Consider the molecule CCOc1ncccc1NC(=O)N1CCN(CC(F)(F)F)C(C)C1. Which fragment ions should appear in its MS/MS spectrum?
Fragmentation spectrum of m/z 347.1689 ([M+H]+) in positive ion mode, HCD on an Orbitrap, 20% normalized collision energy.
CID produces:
**strong (above 30% of base peak)** 165.066; 183.111
**medium (5-30%)** 137.035; 209.090
**weak (below 5%)** 347.170
